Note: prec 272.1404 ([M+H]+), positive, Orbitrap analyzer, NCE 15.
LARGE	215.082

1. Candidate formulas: C9H23Cl2N5 (+0.3 ppm), C7H19ClFN7O (+2.8 ppm), C14H22ClNO2 (-2.9 ppm), C15H17N3O2 (+3.9 ppm); 9 CHNOPSFCl formulas within 5 ppm
2. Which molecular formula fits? C15H17N3O2
3. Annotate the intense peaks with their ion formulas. 215.082 C12H11N2O2+
4. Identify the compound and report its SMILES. c12ccc(-c3[nH]ncc3CNC3CC3)cc1OCCO2
